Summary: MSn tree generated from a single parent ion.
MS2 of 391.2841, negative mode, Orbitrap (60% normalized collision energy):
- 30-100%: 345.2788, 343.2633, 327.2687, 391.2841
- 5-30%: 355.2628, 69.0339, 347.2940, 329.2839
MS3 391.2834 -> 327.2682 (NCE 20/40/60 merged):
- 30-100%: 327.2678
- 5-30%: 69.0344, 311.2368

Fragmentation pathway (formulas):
C24H39O4- -(CH4O3)-> C23H35O-
adduct: [M-H]-
formula: C24H40O4
class: Lipids and lipid-like molecules > Steroids and steroid derivatives > Bile acids, alcohols and derivatives
smiles: CC(CCC(=O)O)C1CCC2C3CCC4CC(O)CCC4(C)C3CC(O)C12C
name: Deoxycholic acid
